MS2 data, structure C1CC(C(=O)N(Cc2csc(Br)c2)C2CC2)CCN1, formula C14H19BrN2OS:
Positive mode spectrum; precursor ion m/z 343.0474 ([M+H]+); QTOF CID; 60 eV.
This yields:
mz,intensity,formula
67.055,2,C5H7+
68.050,3,C4H6N+
68.979,2,
77.039,6,C6H5+
82.065,7,C5H8N+
84.044,4,C4H6NO+
84.081,37,C5H10N+
93.058,8,C6H7N+
94.065,24,C6H8N+
94.995,7,C5H3S+
96.003,33,C5H4S+
112.076,22,C6H10NO+
174.921,100,C5H4BrS+
CCS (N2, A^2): 172.6
